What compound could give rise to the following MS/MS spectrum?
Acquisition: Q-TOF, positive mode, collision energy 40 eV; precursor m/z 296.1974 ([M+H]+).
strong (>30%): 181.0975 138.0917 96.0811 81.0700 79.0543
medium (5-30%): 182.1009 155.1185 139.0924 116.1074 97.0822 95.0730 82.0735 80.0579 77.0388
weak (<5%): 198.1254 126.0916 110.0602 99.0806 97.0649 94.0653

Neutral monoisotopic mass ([M+H]+): 296.1974 - 1.0073 = 295.1901 Da
There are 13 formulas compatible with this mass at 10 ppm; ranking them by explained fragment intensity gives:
C15H25N3O3 +1.8 ppm, 91%
C8H22FN9O2 +7.0 ppm, 57%
C13H22FN7 -6.6 ppm, 52%
Going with C15H25N3O3 here - most fragments fit it, +1.8 ppm off, RDBE 5.
Assigned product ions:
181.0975 C9H13N2O2+, loss of C6H13NO
155.1185 C8H15N2O+, loss of C7H11NO2
138.0917 C8H12NO+, loss of C7H14N2O2
96.0811 C6H10N+, loss of C9H16N2O3
81.0700 C6H9+, loss of C9H17N3O3
79.0543 C6H7+, loss of C9H19N3O3
77.0388 C6H5+, loss of C9H21N3O3
Note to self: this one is Cc1noc(C)c1C(C)CNC(=O)NC1(CCO)CCC1, C15H25N3O3.
